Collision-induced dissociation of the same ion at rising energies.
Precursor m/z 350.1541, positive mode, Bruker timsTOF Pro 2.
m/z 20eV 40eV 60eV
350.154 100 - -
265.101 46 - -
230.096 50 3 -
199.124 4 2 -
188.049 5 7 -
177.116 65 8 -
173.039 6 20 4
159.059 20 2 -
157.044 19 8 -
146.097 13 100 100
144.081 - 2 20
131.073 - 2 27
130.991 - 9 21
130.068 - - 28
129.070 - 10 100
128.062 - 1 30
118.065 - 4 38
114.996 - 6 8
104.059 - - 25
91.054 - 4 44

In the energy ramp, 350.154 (C17H24N3O3S+) starts as the base peak and 129.070 (C10H9+) ends as it.
Q: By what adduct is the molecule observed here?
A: [M+H]+
Q: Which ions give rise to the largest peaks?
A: 177.116 C11H15NO+; 157.044 C6H9N2OS+; 146.097 C10H12N+; 144.081 C10H10N+; 131.073 C9H9N+; 130.991 C3H3N2O2S+; 129.070 C10H9+; 128.062 C10H8+
Q: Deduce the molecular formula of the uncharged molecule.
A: C17H23N3O3S
Q: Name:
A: 5-methyl-2-phenyl-4-{[1-(propan-2-yl)-1H-imidazol-4-yl]sulfonyl}morpholine
Q: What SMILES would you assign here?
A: CC1COC(c2ccccc2)CN1S(=O)(=O)c1cn(C(C)C)cn1
